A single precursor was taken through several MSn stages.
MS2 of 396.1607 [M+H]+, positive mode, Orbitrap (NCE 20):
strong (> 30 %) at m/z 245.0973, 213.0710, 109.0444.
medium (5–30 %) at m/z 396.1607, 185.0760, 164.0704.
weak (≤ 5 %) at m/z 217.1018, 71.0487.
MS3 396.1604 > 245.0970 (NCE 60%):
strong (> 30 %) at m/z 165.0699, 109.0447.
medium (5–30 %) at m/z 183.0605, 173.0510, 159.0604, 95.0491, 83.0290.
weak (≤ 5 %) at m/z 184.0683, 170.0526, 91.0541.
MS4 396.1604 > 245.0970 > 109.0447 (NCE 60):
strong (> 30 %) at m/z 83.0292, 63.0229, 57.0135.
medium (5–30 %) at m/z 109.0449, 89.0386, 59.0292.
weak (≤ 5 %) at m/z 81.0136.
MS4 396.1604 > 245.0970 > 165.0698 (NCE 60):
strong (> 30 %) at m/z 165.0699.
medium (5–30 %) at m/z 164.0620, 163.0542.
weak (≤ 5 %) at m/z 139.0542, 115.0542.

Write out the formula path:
C23H23FNO4+ -(C8H9NO2)-> C15H14FO2+ -(C8H8O2)-> C7H6F+
C23H23FNO4+ -(C8H9NO2)-> C15H14FO2+ -(C2H5FO2)-> C13H9+
1. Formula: C23H22FNO4
2. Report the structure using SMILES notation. COc1cccc(CNCc2ccc(C(=O)O)cc2)c1OCc1ccccc1F
3. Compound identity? 4-[({2-[(2-fluorobenzyl)oxy]-3-methoxybenzyl}amino)methyl]benzoic acid
